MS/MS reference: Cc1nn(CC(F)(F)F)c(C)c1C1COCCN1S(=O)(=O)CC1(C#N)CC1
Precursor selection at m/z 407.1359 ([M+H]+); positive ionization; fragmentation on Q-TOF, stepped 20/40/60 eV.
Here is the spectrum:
98.060 10
123.092 8
165.102 15
180.113 12
204.075 9
205.089 9
229.065 17
407.137 100
Ion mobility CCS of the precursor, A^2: 181.3
